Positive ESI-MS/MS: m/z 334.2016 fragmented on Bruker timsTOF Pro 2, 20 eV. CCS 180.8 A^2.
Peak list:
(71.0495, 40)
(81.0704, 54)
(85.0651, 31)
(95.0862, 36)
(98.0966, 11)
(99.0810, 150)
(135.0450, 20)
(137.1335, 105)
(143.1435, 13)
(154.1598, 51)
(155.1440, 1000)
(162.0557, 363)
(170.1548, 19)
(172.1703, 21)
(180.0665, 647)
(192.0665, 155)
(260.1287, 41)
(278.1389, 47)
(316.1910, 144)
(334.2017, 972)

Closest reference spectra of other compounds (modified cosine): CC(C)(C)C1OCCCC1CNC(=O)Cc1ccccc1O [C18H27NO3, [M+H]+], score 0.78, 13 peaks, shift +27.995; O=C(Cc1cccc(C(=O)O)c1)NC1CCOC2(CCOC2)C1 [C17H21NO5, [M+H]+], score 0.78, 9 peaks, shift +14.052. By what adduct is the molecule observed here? [M+H]+. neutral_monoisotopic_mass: 333.1940. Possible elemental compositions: C19H27NO4 (+0.9 ppm), C17H32FNS2 (-5.1 ppm), C19H28ClN3 (-8.6 ppm); 21 CHNOPSFCl formulas within 10 ppm. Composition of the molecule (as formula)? C19H27NO4. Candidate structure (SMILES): CC(C)(C)C1OCCCC1CNC(=O)Cc1cccc(C(=O)O)c1.
